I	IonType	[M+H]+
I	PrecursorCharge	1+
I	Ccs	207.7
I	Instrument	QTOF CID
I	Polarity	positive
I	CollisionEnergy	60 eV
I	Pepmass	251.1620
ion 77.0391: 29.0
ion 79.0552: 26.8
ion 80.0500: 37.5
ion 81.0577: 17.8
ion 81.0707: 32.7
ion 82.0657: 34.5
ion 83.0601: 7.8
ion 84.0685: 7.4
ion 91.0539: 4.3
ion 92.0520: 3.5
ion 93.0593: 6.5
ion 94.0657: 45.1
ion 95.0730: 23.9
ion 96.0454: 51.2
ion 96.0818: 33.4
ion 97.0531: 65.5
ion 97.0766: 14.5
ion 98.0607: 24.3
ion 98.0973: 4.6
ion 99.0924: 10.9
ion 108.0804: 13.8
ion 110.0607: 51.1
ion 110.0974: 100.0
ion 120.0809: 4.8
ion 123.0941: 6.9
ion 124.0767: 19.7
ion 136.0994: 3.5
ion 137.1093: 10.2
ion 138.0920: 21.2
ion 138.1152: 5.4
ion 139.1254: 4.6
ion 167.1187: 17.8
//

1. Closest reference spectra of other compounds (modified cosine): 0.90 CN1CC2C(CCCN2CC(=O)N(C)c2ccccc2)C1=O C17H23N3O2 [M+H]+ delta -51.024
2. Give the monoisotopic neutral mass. 250.1542
3. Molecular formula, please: C11H18N6O
4. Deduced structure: CN1CC2C(CCCN2Cc2nnnn2C)C1=O
